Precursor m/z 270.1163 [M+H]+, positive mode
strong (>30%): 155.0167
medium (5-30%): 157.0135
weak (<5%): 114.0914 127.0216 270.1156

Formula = C13H19NO3S
Groups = ester, alcohol, methoxy, secondary amine, thiophene
Smiles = COC(=O)c1ccc(CNC2CCCCC2O)s1
Instrument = Bruker timsTOF Pro 2
Collision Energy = 20 eV
Ccs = 165.8
